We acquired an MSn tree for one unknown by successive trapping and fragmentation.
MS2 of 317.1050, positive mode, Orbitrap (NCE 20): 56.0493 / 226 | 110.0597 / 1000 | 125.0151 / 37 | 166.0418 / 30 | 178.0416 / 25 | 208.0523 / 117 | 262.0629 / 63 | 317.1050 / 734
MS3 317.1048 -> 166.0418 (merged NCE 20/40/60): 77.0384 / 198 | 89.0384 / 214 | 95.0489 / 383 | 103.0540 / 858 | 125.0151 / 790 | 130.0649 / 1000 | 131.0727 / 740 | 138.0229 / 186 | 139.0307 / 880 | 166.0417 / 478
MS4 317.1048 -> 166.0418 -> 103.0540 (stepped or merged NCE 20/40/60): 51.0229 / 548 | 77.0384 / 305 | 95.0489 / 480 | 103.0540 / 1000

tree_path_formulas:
C17H18ClN2O2+ -(C8H9NO2)-> C9H9ClN+ -(CH2ClN)-> C8H7+
Q: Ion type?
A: [M+H]+
Q: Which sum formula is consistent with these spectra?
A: C17H17ClN2O2
Q: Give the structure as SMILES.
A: Cc1cc(OC2CN(C(=O)Cc3ccc(Cl)cc3)C2)ccn1
